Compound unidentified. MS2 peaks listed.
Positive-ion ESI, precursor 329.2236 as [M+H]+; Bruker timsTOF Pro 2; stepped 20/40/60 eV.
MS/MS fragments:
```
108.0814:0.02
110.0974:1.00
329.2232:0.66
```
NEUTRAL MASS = 328.2151
PRECURSOR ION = C20H29N2O2+
FRAGMENTS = 110.0974 C7H12N+
FORMULA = C20H28N2O2
RDBE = 8
GROUPS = amide; alcohol; tertiary amine; benzene ring; piperidine; pyrrolidine
SMILES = C1CCN2CCCC12C(=O)N1CCCC(CO)(c2ccccc2)C1
NAME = [1-(hexahydro-1H-pyrrolizine-7a-carbonyl)-3-phenylpiperidin-3-yl]methanol
